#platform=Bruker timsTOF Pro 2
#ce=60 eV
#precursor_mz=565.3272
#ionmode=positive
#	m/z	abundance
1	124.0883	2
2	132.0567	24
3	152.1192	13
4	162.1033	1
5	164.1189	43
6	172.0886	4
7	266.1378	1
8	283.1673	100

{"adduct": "[2M+H]+", "neutral_mass": "282.1593", "formula": "C15H18N6", "smiles": "CCc1nnc2n1CC(CNc1ccc(C#N)cn1)CC2", "name": "6-[({3-ethyl-5H,6H,7H,8H-[1,2,4]triazolo[4,3-a]pyridin-6-yl}methyl)amino]pyridine-3-carbonitrile"}
